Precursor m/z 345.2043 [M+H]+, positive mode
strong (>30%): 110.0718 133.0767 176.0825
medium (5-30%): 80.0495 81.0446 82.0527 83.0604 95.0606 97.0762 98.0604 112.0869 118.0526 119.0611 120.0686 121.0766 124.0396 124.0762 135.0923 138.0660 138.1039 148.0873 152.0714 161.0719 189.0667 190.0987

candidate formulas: C16H28F4O3 (-1.3 ppm), C17H24N6O2 (+2.8 ppm), C13H29FN2O7 (+3.3 ppm), C11H29ClN6O4 (+9.1 ppm); 38 CHNOPSFCl formulas within 10 ppm
formula: C17H24N6O2
fragments: 176.0825 C9H10N3O+, 161.0719 C9H9N2O+, 152.0714 C8H10NO2+, 135.0923 C8H11N2+, 133.0767 C8H9N2+, 110.0718 C5H8N3+, 95.0606 C5H7N2+, 83.0604 C4H7N2+
groups: amide; lactam; imidazole; pyrazole
smiles: n1c(N(C)C(=O)C2CCC(=O)N(CC)C2c2nccn2C)ccn1C
instrument: Bruker timsTOF Pro 2
collision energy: 60 eV
ccs: 177.5
